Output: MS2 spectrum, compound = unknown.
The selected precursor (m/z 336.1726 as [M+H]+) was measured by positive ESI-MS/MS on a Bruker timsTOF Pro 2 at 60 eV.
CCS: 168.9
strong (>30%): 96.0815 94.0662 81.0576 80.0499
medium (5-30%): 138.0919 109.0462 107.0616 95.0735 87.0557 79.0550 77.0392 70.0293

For [M+H]+ the neutral molecule weighs 336.1726 - 1.0073 = 335.1653.
Mass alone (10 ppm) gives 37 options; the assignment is C17H22FN3O3, error +2.4 ppm, RDBE 8.
Interpreting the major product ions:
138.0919 C8H12NO+, loss of C9H11FN2O2
96.0815 C6H10N+, loss of C11H13FN2O3
95.0735 C6H9N+, loss of C11H14FN2O3
87.0557 C3H7N2O+, loss of C14H16FNO2
81.0576 C5H7N+, loss of C12H16FN2O3
80.0499 C5H6N+, loss of C12H17FN2O3
70.0293 C3H4NO+, loss of C14H19FN2O2
The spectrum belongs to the C17H22FN3O3 compound Cc1noc(C)c1CC(C)NC(=O)NCCOc1cccc(F)c1.
